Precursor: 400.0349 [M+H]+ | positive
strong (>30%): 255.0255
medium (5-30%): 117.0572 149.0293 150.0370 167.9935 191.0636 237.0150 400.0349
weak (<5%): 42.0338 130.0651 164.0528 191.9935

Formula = C16H15ClFN3O2S2
Precursor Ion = C16H16ClFN3O2S2+
Fragments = 255.0255 C10H11N2O2S2+, 237.0150 C10H9N2OS2+, 191.0636 C10H11N2S+
Smiles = Cc1cc(-c2c(C)sc(C)c2S(=O)(=O)Nc2ccc(F)c(Cl)c2)n[nH]1
Instrument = Orbitrap ID-X, MSn scans merged into one pseudo-MS2
Collision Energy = stepped or merged NCE 15/20/30/40/60
